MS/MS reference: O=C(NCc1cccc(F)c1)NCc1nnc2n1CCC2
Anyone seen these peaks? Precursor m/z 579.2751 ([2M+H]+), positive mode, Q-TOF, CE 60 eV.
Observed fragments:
mass | norm. int. (%) | ion
77.0264 | 6.4 | 
122.0727 | 45.0 | 
139.0981 | 84.7 | C6H11N4+
165.0774 | 100.0 | C7H9N4O+
290.1417 | 33.0 | C14H17FN5O+
